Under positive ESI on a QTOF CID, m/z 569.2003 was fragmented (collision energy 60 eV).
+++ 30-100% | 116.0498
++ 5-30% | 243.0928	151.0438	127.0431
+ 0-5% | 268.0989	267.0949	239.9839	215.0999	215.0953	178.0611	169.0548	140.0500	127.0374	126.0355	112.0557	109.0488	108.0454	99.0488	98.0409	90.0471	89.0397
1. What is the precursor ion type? [2M+H]+
2. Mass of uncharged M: 284.0961
3. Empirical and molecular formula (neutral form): C16H13FN2O2
4. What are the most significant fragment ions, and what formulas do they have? 243.0928 C14H12FN2O+; 126.0355 C6H5FNO+; 116.0498 C8H6N+
5. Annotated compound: N-{4-[(3-cyanophenyl)methoxy]-3-fluorophenyl}acetamide
6. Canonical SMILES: c1cc(NC(C)=O)cc(F)c1OCc1cccc(C#N)c1
